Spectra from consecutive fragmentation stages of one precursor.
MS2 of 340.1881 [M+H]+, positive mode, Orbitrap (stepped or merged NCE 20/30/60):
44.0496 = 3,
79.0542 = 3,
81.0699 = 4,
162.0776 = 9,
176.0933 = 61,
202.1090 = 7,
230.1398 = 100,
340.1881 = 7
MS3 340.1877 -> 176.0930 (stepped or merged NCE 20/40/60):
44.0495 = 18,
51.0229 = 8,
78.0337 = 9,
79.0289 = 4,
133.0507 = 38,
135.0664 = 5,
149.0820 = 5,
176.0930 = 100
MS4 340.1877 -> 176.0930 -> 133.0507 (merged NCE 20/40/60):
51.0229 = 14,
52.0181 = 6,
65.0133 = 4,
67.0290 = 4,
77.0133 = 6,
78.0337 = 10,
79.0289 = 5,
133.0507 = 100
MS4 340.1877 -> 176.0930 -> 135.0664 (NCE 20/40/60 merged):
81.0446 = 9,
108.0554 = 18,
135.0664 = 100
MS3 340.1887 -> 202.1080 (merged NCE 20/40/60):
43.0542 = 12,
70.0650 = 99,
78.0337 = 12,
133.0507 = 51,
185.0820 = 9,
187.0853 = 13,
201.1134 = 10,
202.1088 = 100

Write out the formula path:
C17H22N7O+ -(C9H12N2O)-> C8H10N5+ -(C2H5N)-> C6H5N4+
C17H22N7O+ -(C9H12N2O)-> C8H10N5+ -(C2H3N)-> C6H7N4+
C17H22N7O+ -(C7H10N2O)-> C10H12N5+
So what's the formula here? C17H21N7O
Tentative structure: Cc1cnc(OCC2CCCN(c3ncnc4c3cnn4C)C2)nc1
